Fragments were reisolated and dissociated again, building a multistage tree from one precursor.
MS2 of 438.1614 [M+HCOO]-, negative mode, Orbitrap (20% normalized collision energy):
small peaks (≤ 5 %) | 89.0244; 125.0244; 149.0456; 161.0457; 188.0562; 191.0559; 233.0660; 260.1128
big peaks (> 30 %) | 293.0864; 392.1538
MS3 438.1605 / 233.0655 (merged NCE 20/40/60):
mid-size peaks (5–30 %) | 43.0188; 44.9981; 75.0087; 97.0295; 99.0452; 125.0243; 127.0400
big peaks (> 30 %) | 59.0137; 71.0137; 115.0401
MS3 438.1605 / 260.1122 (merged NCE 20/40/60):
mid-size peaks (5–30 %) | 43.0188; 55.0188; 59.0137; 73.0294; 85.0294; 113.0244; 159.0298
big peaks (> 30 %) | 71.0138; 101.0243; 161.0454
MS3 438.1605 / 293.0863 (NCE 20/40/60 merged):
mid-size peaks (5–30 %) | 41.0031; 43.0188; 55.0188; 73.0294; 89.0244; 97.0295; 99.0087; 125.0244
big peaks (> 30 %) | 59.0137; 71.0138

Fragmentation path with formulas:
C17H28NO12-, minus C8H15NO5 gives C9H13O7-
C17H28NO12-, minus C6H10O6 gives C11H18NO6-
C17H28NO12-, minus C6H11NO3 gives C11H17O9-
- Which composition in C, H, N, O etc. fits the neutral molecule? C16H27NO10
- Identify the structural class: Organooxygen compounds / Carbohydrates and carbohydrate conjugates
- Elucidated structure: CC(C)C(C#N)OC1OC(COC2OCC(O)(CO)C2O)C(O)C(O)C1O
